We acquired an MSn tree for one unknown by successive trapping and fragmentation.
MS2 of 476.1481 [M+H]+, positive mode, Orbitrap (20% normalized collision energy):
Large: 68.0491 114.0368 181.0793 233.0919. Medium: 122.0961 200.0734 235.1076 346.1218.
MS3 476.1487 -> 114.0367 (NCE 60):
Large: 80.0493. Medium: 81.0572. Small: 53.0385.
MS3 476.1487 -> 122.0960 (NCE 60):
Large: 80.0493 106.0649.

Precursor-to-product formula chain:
C22H26N3O7S+ -(C17H18N2O7)-> C5H8NS+
C22H26N3O7S+ -(C14H14N2O7S)-> C8H12N+
1. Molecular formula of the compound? C22H25N3O7S
2. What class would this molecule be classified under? Lactams / Beta lactams
3. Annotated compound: Ertapenem
4. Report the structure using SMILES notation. CC(O)C1C(=O)N2C(C(=O)O)=C(SC3CNC(C(=O)Nc4cccc(C(=O)O)c4)C3)C(C)C12
